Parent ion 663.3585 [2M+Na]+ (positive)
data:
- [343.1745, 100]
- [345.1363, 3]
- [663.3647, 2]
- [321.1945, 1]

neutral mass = 320.1848
formula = C16H24N4O3
fragments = 343.1745 C16H24N4NaO3+
instrument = Bruker timsTOF Pro 2
collision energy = 20 eV
ccs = 253.0
